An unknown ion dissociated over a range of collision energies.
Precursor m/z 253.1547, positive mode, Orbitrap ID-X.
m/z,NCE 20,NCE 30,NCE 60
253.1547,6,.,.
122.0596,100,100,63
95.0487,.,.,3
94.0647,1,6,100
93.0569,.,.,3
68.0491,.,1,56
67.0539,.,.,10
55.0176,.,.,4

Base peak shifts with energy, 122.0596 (C7H8NO+) first, then 94.0647 (C6H8N+) at the top of the ramp.
{"adduct": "[M+H]+", "formula": "C13H20N2O3", "smiles": "OCC1CN(Cc2cnc(C3CC3)o2)CCC1O"}
